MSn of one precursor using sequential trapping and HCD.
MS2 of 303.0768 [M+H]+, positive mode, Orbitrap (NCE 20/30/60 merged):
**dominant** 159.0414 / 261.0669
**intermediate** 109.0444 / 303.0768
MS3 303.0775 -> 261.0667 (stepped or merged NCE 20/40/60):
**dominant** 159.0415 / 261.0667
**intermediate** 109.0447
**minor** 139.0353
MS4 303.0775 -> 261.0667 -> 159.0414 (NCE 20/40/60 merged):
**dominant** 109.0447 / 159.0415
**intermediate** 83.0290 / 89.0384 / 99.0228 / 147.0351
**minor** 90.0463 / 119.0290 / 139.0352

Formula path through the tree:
C13H14F3N2OS+ -(C2H2O)-> C11H12F3N2S+ -(C3H6N2S)-> C8H6F3+
{"formula": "C13H13F3N2OS", "smiles": "CC(=O)N1CCN=C1SCc1cccc(C(F)(F)F)c1"}
